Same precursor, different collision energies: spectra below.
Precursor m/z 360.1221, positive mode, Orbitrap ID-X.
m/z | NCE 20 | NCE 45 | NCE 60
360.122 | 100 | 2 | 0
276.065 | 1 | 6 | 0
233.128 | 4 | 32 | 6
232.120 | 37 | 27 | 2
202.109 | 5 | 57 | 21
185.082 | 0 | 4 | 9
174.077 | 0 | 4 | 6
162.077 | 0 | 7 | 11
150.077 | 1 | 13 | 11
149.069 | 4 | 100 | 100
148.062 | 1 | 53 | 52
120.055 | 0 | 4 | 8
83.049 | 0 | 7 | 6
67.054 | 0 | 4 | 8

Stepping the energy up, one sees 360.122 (C17H19ClN5O2+) lose its lead to 149.069 (C6H7N5+).
{"adduct": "[M+H]+", "fragments": "232.120 C11H14N5O+; 202.109 C10H12N5+; 162.077 C7H8N5+; 150.077 C6H8N5+; 149.069 C6H7N5+; 148.062 C6H6N5+", "formula": "C17H18ClN5O2", "smiles": "c1nc(N)c2c(COc3cccc(Cl)c3)nn(C3CCOCC3)c2n1"}
